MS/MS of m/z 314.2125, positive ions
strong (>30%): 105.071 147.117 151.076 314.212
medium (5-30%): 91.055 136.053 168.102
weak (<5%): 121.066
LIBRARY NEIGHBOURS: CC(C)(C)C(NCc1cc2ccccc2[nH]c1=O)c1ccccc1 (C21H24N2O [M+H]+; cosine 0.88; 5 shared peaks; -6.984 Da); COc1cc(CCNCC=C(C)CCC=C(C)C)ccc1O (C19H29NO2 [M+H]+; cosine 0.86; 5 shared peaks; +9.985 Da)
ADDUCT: [M+H]+
NEUTRAL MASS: 313.2042
FORMULA: C20H27NO2
FRAGMENTS: 168.102 C9H14NO2+, 151.076 C9H11O2+, 147.117 C11H15+, 136.053 C8H8O2+, 105.071 C8H9+, 91.055 C7H7+
GROUPS: methoxy, secondary amine, benzene ring
SMILES: COc1cccc(CNC(c2ccccc2)C(C)(C)C)c1OC
INSTRUMENT: Bruker timsTOF Pro 2
COLLISION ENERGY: 20 eV
CCS: 174.7
